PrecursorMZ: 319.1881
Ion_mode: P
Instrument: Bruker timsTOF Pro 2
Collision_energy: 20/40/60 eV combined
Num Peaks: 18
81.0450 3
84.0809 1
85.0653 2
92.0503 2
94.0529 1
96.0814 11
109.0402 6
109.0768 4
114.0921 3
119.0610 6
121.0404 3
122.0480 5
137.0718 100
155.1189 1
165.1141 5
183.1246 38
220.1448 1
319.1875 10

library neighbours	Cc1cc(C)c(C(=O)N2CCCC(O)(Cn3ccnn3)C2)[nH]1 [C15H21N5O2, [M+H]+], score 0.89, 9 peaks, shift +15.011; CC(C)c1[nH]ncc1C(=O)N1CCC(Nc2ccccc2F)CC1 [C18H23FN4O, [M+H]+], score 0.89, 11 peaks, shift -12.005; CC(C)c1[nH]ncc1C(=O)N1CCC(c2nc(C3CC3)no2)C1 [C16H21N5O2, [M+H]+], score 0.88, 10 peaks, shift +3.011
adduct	[M+H]+
neutral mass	318.1804
formula	C15H22N6O2
fragments	183.1246 C8H15N4O+, 137.0718 C7H9N2O+, 96.0814 C6H10N+
smiles	CC(C)c1[nH]ncc1C(=O)N1CCCC(O)(Cn2ccnn2)C1
